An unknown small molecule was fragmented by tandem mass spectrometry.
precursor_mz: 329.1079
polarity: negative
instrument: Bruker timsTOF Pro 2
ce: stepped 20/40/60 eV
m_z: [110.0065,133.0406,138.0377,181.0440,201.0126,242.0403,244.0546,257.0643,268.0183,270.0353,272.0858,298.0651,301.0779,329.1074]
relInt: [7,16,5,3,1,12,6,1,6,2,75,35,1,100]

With [M-H]- as the ion type, we get M = 329.1079 + 1.0073 = 330.1152.
How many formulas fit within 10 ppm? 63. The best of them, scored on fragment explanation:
C16H18N4O2S +0.4 ppm, 98%
C8H20ClFN8OS -0.5 ppm, 87%
C14H20FN2O4P +2.1 ppm, 81%
Given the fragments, C16H18N4O2S is the most plausible formula (+0.4 ppm; RDBE 10).
Fragment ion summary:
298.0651 C15H12N3O2S-, loss of methylamine (CH5N)
272.0858 C14H14N3OS-, loss of C2H3NO
268.0183 C13H6N3O2S-, loss of C3H11N
244.0546 C12H10N3OS-, loss of C4H7NO
242.0403 C12H8N3OS-, loss of C4H9NO
133.0406 C7H5N2O-, loss of C9H12N2OS
110.0065 C5H4NS-, loss of C11H13N3O2
The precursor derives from 6-(ethylsulfanyl)-N-{3-[(methylcarbamoyl)amino]phenyl}pyridine-3-carboxamide (C16H18N4O2S), SMILES CCSc1ccc(C(=O)Nc2cccc(NC(=O)NC)c2)cn1.
